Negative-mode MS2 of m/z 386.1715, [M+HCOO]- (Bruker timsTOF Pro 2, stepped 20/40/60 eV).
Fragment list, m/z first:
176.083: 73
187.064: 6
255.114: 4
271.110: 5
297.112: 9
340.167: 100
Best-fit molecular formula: C19H23N3O3. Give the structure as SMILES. n1oc(C23CCCC2CN(C(=O)c2cccc(O)c2)C3)nc1C(C)C.
